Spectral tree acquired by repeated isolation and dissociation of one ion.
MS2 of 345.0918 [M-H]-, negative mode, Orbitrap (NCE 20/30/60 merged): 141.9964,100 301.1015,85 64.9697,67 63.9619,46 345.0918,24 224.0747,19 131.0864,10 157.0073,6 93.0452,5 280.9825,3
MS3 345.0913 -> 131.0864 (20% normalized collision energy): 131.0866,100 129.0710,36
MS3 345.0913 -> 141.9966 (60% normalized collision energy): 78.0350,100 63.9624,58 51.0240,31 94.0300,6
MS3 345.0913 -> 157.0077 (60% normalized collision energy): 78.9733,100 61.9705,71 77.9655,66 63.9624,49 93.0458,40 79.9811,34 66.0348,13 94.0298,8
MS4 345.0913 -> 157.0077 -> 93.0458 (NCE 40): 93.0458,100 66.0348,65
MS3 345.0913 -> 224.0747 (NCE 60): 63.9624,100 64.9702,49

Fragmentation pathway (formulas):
C17H17N2O4S- -(C7H6N2O4S)-> C10H11-
C17H17N2O4S- -(C12H13NO2)-> C5H4NO2S-
C17H17N2O4S- -(C12H12O2)-> C5H5N2O2S-
C17H17N2O4S- -(C6H3NO2)-> C11H14NO2S-
- Empirical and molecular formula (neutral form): C17H18N2O4S
- Annotation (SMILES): O=C(O)c1cncc(S(=O)(=O)N2CCC(Cc3ccccc3)C2)c1
